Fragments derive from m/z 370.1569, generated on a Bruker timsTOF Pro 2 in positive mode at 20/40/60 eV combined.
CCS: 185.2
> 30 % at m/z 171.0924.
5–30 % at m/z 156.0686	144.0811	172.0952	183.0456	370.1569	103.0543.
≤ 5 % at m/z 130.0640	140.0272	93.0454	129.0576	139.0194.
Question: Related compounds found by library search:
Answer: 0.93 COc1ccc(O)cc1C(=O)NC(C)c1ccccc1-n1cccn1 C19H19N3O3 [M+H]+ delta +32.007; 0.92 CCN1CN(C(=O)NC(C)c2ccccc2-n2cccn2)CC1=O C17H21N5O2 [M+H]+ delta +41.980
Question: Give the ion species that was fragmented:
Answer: [M+H]+
Question: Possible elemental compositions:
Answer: C20H20FN3O3 (+2.0 ppm), C14H29Cl2N5S (-6.6 ppm), C11H23F4N3O6 (-7.2 ppm); 77 CHNOPSFCl formulas within 10 ppm
Question: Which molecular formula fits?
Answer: C20H20FN3O3
Question: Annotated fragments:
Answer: 183.0456 C9H8FO3+; 156.0686 C10H8N2+; 130.0640 C9H8N+; 103.0543 C8H7+
Question: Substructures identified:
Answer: amide; methoxy; benzene ring; pyrazole; aryl fluoride
Question: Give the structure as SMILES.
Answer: COc1ccc(F)c(C(=O)NC(C)c2ccccc2-n2cccn2)c1OC
